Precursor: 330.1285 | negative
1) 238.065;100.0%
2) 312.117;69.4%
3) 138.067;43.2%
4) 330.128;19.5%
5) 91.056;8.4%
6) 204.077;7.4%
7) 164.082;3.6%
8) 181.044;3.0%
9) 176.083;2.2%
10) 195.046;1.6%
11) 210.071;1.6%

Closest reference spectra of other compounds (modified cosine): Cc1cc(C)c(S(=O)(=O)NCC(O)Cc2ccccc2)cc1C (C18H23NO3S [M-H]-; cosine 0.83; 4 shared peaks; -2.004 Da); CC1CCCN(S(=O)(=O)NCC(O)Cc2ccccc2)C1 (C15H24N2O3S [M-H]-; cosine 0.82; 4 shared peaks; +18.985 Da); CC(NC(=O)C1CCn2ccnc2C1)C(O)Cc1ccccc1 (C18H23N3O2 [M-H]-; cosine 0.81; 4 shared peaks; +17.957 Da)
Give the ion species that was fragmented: [M-H]-
exact_mass_neutral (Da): 331.1354
Which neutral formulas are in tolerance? C15H15F2N7 (+0.2 ppm), C17H21N3O2S (+1.0 ppm), C12H21F4N3OS (+4.9 ppm), C10H24ClFN5O2P (+5.3 ppm); 52 CHNOPSFCl formulas within 10 ppm
Candidate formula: C17H21N3O2S
Which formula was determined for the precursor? C17H20N3O2S-
Annotate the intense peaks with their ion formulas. 312.117 C17H18N3OS-, 238.065 C10H12N3O2S-, 91.056 C7H7-
What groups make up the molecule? amide, alcohol, benzene ring, pyrrolidine, thiazole
Give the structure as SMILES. O=C(NCC(O)Cc1ccccc1)C1CCCN1c1nccs1
Which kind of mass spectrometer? Bruker timsTOF Pro 2
Energy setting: 20 eV
Collision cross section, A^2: 179.3
